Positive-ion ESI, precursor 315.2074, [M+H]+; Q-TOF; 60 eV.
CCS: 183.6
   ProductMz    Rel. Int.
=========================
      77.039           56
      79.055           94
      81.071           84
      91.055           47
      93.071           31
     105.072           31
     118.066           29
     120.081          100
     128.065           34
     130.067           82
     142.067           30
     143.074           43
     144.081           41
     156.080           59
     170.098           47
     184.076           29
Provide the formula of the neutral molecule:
C19H26N2O2
Identify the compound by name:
N-{2-methyl-5-[(morpholin-4-yl)methyl]phenyl}spiro[2.3]hexane-5-carboxamide
Proposed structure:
Cc1ccc(CN2CCOCC2)cc1NC(=O)C1CC2(CC2)C1
